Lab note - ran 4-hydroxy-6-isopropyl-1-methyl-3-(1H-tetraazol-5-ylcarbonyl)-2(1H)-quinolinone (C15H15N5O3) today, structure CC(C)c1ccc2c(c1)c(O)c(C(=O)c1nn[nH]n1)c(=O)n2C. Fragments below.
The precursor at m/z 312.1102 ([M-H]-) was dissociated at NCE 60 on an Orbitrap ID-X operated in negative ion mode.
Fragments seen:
S, over 30%:
225.042; 226.050 [C13H8NO3-]; 241.073
M, 5 to 30%:
184.076 [C12H10NO-]; 185.084; 200.107; 240.066
W, up to 5%:
158.060; 158.096; 170.096; 199.099
